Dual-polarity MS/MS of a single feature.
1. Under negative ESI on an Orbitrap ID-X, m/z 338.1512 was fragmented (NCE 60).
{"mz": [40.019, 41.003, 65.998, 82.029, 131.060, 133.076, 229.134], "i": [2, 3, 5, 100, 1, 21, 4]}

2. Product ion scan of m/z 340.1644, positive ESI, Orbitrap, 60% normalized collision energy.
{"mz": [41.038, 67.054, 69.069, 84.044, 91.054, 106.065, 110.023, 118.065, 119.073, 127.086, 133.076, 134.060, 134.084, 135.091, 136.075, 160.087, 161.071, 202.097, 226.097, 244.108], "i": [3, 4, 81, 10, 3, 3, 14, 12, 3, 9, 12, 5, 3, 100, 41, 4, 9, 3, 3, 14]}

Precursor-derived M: 339.1585 from 338.1512 as [M-H]-, 339.1571 from 340.1644 as [M+H]+.
Formula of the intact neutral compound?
C19H21N3O3
Exercise: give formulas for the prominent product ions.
from the [M-H]- precursor, 229.134 C14H17N2O-, 82.029 C4H4NO-, 65.998 C3NO-
Propose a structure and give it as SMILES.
Cc1oncc1C(=O)Nc1ccc2c(c1)N(C(=O)C1CCCC1)CC2
